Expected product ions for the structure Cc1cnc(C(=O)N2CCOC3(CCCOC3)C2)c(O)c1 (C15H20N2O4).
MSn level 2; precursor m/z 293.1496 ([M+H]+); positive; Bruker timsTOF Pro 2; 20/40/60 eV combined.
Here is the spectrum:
74.0609: 3.6 <C3H8NO+> | 77.0394: 2.7 <C6H5+> | 79.0549: 6.2 <C6H7+> | 80.0506: 6.4 <C5H6N+> | 96.0813: 2.1 <C6H10N+> | 97.0657: 68.7 <C6H9O+> | 108.0452: 37.2 <C6H6NO+> | 114.0919: 4.6 <C6H12NO+> | 126.0556: 2.1 <C6H8NO2+> | 135.0557: 2.9 <C7H7N2O+> | 136.0404: 13.8 <C7H6NO2+> | 158.1184: 13.7 <C8H16NO2+> | 179.0826: 18.9 <C9H11N2O2+> | 197.0928: 6.9 <C9H13N2O3+> | 209.0930: 11.1 <C10H13N2O3+> | 293.1504: 100.0 <C15H21N2O4+>
CCS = 160.6
